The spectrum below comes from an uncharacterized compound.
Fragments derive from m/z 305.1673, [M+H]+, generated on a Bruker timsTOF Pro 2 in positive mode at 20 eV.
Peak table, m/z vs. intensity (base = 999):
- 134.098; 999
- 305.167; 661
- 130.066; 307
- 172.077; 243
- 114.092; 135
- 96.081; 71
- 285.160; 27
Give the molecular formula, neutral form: C17H21FN2O2. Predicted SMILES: O=C(CCc1ccc2[nH]ccc2c1)N1CCCC(F)(CO)C1. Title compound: 1-[3-fluoro-3-(hydroxymethyl)piperidin-1-yl]-3-(1H-indol-5-yl)propan-1-one.
